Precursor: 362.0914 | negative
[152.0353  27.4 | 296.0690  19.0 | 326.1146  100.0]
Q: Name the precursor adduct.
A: [M+Cl]-
Q: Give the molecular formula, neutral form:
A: C17H17N3O4
Q: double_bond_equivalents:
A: 11
Q: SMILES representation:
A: COc1c(OC)cc(NC(=O)c2n[nH]c3ccccc23)cc1OC
Q: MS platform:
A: Orbitrap ID-X
Q: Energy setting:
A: merged NCE 15/20/60
